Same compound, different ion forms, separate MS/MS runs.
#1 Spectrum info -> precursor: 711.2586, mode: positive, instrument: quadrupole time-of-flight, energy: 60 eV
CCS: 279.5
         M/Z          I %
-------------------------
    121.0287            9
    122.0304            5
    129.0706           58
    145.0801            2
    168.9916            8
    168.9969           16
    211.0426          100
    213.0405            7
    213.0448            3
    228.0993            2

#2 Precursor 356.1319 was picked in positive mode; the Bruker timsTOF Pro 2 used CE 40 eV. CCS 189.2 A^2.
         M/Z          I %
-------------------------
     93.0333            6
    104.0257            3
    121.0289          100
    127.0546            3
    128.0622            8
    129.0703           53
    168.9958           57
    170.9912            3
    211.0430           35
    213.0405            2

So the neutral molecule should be 355.1257 from 711.2586 as [2M+H]+; 355.1246 from 356.1319 as [M+H]+.
Q: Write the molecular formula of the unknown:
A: C20H21NO3S
Q: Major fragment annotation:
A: from the [2M+H]+ precursor, 211.0426 C10H11O3S+, 168.9969 C7H5O3S+, 129.0706 C10H9+
Q: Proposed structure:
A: CC(C)S(=O)(=O)c1ccc(C(=O)NC2C3Cc4ccccc4C32)cc1
